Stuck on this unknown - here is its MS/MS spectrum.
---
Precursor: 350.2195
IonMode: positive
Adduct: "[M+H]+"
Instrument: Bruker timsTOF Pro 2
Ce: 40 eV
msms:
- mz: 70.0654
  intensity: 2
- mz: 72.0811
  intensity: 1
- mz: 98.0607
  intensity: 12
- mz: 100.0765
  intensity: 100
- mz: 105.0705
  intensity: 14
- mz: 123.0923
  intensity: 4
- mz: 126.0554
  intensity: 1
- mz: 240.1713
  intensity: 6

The [M+H]+ assignment implies a neutral mass of 350.2195 - 1.0073 = 349.2122 Da.
Even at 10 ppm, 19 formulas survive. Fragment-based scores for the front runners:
C14H28FN5O4 -0.9 ppm, 100%
C17H27N5O3 +2.4 ppm, 100%
C11H28N9O2P +5.3 ppm, 100%
C12H25F2N9O -8.0 ppm, 100%
Rather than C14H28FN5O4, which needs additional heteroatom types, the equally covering C17H27N5O3 is selected (+2.4 ppm, RDBE 7).
Observed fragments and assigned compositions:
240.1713 C12H22N3O2+, loss of C5H6N2O
123.0923 C7H11N2+, loss of C10H17N3O3
100.0765 C5H10NO+, loss of C12H18N4O2; methylene-morpholinium
98.0607 C5H8NO+, loss of C12H20N4O2
Conclusion: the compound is CC(c1nc(C2CC2)no1)N1CCN(C(=O)CN2CCOCC2)CC1, formula C17H27N5O3.
